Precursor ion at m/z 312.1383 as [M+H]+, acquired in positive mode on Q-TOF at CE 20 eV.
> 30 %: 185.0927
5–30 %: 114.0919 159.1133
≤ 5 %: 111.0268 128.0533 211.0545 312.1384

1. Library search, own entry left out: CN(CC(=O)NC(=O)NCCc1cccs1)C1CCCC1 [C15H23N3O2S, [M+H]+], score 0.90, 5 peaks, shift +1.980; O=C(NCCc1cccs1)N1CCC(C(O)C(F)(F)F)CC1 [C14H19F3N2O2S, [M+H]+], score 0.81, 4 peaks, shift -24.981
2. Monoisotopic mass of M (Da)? 311.1304
3. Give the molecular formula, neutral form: C14H21N3O3S
4. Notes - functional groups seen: amide, imide, tertiary amine, urea, morpholine, thiophene
5. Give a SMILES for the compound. CC1CN(CC(=O)NC(=O)NCCc2cccs2)CCO1
